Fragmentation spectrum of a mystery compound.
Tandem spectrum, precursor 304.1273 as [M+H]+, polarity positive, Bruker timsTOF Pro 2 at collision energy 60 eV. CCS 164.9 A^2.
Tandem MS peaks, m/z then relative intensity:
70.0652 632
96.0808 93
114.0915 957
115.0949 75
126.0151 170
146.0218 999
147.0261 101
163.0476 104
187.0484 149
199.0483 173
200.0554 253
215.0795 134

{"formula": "C13H16F3N3O2", "smiles": "O=C1C(Nc2ccc(C(F)(F)F)cn2)CCCN1CCO"}
